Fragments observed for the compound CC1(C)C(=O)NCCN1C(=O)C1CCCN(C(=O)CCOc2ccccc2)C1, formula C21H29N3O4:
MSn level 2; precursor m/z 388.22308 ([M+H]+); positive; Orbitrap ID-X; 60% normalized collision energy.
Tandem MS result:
55.01765/6, 56.04929/5, 69.06959/9, 84.08046/80, 107.04884/11, 112.07539/100, 124.07534/4, 138.09108/6
